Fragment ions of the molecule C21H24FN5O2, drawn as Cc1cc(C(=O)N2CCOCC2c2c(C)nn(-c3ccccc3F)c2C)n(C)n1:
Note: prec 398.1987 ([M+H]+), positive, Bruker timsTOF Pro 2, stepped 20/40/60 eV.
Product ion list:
         m/e    Intensity
     123.056           64
     136.057            7
     166.098            9
     191.099            7
     208.109            8
     217.114            3
     233.110           20
     398.201          100
CCS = 199.0
